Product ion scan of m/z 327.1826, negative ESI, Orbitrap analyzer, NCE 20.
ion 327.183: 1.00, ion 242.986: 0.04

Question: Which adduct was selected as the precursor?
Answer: [M-H]-
Question: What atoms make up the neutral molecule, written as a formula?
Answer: C18H24N4O2
Question: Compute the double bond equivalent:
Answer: 9
Question: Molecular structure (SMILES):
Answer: CCN1CCC2OCCN(C(=O)Cc3ccc4cn[nH]c4c3)C2C1
